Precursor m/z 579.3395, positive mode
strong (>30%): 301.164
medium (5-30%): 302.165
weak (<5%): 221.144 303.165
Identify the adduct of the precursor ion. [2M+Na]+. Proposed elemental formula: C14H22N4O2. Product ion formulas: 301.164 C14H22N4NaO2+. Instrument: Bruker timsTOF Pro 2. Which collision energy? stepped 20/40/60 eV.
